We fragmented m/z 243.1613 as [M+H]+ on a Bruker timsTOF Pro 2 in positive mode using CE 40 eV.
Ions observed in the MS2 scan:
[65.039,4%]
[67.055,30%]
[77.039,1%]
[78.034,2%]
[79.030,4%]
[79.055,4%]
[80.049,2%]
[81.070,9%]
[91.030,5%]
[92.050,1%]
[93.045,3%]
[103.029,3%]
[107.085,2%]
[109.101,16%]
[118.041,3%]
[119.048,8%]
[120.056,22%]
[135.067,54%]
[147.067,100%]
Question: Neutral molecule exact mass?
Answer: 242.1531
Question: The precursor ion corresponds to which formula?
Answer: C14H19N4+
Question: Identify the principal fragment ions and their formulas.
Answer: 147.067 C7H7N4+, 135.067 C6H7N4+, 120.056 C6H6N3+, 109.101 C8H13+, 67.055 C5H7+
Question: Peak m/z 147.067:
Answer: C7H7N4+
Question: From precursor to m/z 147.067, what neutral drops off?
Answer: C7H12
Question: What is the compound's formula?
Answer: C14H18N4
Question: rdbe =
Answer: 8
Question: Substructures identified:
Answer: aniline nitrogen, nitrile
Question: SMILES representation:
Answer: Cc1cc(C#N)c(NCCC2=CCCCC2)nn1
